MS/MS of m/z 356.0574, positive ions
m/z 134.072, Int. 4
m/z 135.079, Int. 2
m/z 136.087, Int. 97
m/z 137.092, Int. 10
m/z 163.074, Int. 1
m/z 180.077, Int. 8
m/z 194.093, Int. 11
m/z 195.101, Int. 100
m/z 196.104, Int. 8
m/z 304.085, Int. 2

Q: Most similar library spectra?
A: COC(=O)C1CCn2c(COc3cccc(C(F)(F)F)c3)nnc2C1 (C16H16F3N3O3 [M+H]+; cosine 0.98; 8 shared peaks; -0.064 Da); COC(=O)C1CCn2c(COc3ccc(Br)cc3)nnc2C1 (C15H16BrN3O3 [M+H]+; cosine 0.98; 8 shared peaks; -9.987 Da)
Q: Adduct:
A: [M+H]+
Q: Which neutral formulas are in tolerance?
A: C9H12F3N7OS2 (+1.2 ppm), C15H15Cl2N3O3 (+3.0 ppm), C12H12F3NO8 (-3.9 ppm), C11H15F2N3O4S2 (+8.2 ppm); 126 CHNOPSFCl formulas within 10 ppm
Q: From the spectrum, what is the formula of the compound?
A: C15H15Cl2N3O3
Q: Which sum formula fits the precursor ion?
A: C15H16Cl2N3O3+
Q: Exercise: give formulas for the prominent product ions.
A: 194.093 C9H12N3O2+, 180.077 C8H10N3O2+, 136.087 C7H10N3+
Q: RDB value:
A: 9
Q: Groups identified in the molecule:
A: ester; methoxy; benzene ring; aryl chloride
Q: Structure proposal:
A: COC(=O)C1CCn2c(COc3ccc(Cl)cc3Cl)nnc2C1
Q: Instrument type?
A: Bruker timsTOF Pro 2
Q: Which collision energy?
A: 40 eV
Q: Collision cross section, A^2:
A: 179.2
